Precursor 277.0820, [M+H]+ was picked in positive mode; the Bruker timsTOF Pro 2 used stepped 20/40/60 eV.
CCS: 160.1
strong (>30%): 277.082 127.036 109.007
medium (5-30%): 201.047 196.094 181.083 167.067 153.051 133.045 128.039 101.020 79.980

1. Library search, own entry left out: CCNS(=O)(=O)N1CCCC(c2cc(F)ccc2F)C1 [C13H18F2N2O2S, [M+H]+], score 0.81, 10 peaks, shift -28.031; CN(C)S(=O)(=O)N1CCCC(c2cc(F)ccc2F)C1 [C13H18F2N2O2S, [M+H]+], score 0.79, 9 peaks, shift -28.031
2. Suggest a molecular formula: C11H14F2N2O2S
3. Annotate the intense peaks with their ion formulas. 196.094 C11H12F2N+; 181.083 C11H11F2+; 127.036 C7H5F2+
4. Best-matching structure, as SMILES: NS(=O)(=O)N1CCCC(c2cc(F)ccc2F)C1
